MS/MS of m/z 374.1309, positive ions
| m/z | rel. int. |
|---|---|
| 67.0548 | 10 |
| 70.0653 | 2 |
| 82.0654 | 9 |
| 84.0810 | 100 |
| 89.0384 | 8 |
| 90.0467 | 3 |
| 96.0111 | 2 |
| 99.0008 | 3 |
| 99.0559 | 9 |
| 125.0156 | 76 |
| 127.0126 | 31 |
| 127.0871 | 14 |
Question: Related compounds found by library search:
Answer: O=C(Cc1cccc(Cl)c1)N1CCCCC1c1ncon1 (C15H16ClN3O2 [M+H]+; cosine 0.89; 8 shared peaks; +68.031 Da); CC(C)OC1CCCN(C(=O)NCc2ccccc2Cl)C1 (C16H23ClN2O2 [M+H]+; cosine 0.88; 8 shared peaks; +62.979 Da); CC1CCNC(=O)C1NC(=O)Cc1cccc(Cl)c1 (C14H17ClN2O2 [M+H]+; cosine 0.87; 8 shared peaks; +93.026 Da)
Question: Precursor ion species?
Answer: [M+H]+
Question: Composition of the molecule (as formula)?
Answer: C16H24ClN3O3S
Question: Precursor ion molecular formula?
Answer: C16H25ClN3O3S+
Question: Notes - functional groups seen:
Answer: sulfonamide, urea, benzene ring, piperidine, aryl chloride
Question: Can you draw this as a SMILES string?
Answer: CCN(C1CCN(C(=O)NCc2ccccc2Cl)CC1)S(C)(=O)=O
Question: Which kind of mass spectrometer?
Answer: Bruker timsTOF Pro 2
Question: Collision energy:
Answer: 60 eV
Question: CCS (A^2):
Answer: 175.4
